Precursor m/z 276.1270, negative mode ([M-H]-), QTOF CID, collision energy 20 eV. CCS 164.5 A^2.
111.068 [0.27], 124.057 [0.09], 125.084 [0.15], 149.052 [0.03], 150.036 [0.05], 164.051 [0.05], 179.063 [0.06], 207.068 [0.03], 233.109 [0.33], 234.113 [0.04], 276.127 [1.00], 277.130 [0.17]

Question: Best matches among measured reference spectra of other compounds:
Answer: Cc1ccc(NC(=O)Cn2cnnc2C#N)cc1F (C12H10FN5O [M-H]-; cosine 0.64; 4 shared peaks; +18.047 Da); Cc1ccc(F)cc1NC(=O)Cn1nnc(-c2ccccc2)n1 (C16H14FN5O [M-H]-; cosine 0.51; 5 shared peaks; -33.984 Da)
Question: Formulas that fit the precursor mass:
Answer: C13H16FN5O (+1.4 ppm), C12H20FNO5 (+6.2 ppm), C13H19N5S (-6.6 ppm), C7H18F3N5O3 (-6.8 ppm); 14 CHNOPSFCl formulas within 10 ppm
Question: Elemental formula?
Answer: C13H16FN5O
Question: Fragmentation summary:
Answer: 164.051 C9H7FNO-, 150.036 C8H5FNO-, 125.084 C5H9N4-, 124.057 C7H7FN-, 111.068 C4H7N4-
Question: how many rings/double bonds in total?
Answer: 8
Question: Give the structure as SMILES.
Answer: CCCc1nnnn1CC(=O)Nc1ccc(C)c(F)c1
